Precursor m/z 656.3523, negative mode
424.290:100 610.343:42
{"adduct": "[M+HCOO]-", "formula": "C29H49N5O9", "fragments": "610.343 C29H48N5O9-", "class": "Depsipeptides", "name": "Destruxin Ed1", "smiles": "CCC(C)C1NC(=O)C2CCCN2C(=O)C(CC(O)CO)OC(=O)CCNC(=O)C(C)N(C)C(=O)C(C(C)C)N(C)C1=O", "instrument": "Orbitrap ID-X", "collision_energy": "20% (normalized)"}
